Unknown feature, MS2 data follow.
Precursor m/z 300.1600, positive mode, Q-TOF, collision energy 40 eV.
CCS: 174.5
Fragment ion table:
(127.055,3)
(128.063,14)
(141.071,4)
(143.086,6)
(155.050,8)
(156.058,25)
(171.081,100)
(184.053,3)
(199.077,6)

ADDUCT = [M+H]+
NEUTRAL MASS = 299.1521
PRECURSOR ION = C18H22NO3+
FORMULA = C18H21NO3
RDBE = 9
GROUPS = ester, methoxy, secondary amine, benzene ring
SMILES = COC(=O)C(NC1CCOCC1)c1ccc2ccccc2c1
